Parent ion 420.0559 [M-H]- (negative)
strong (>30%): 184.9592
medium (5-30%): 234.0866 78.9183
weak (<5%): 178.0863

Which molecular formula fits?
C18H20BrN3O4
Any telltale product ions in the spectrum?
78.9183 = bromide
Substructure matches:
amide, benzene ring, furan, aryl bromide
Best-matching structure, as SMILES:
CC(CC(=O)NCc1ccco1)=NNC(=O)COc1ccc(C)cc1Br
Instrument:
Orbitrap ID-X
CE:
NCE 15
